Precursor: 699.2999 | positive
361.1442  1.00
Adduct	[2M+Na]+
Neutral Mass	338.1543
Formula	C19H19FN4O
Instrument	Bruker timsTOF Pro 2
Collision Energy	40 eV
Ccs	247.4
